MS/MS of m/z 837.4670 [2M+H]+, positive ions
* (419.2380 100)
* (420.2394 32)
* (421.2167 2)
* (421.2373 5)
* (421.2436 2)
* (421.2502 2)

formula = C23H34N2O3S
precursor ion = C46H69N4O6S2+
instrument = Bruker timsTOF Pro 2
collision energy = 20 eV
ccs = 289.1
